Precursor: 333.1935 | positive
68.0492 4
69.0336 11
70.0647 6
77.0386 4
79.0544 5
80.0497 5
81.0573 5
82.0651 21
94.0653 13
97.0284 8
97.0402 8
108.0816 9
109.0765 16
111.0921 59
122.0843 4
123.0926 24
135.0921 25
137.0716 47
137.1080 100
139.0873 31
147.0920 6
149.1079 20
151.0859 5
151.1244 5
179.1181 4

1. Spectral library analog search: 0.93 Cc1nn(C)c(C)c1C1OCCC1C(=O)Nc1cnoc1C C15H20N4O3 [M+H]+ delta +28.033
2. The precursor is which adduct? [M+H]+
3. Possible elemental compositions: C14H25FN4O4 (+0.7 ppm), C10H24N10OS (+2.1 ppm), C17H24N4O3 (+4.2 ppm), C14H25F5N2O (-7.5 ppm); 26 CHNOPSFCl formulas within 10 ppm
4. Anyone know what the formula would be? C17H24N4O3
5. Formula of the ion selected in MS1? C17H25N4O3+
6. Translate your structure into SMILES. N(C(=O)C1CCOC1c1c(C)nn(C)c1C)c1c(C)noc1CC
7. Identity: (2S,3S)-N-(5-ethyl-3-methyl-1,2-oxazol-4-yl)-2-(1,3,5-trimethyl-1H-pyrazol-4-yl)oxolane-3-carboxamide
8. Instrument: Bruker timsTOF Pro 2
9. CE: 60 eV
10. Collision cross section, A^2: 183.0
